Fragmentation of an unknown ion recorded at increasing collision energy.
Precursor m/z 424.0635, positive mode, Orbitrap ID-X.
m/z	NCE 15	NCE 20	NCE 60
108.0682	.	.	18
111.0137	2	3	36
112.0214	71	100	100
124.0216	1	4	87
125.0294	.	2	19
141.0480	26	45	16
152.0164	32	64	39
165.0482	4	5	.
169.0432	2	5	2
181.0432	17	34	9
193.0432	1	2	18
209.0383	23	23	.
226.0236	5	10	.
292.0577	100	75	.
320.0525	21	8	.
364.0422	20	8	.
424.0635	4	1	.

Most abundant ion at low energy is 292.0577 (C13H14N3OS2+); at high energy it is 112.0214 (C5H6NS+).
{"adduct": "[M+H]+", "formula": "C17H17N3O6S2", "smiles": "CC(=O)OCC1=C(C(=O)O)N2C(=O)C(NC(=O)CSc3ccncc3)C2SC1", "name": "cephapirin"}
